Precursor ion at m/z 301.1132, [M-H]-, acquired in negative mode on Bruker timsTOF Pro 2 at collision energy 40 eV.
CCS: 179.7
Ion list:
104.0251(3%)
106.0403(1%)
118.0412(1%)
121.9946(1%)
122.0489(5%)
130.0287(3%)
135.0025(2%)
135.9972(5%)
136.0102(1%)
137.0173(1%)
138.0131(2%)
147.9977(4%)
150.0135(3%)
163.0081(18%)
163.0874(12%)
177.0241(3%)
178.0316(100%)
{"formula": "C15H18N4OS", "smiles": "C=CCC(CC=C)C(=O)Nc1nc(-c2cnn(C)c2)cs1"}
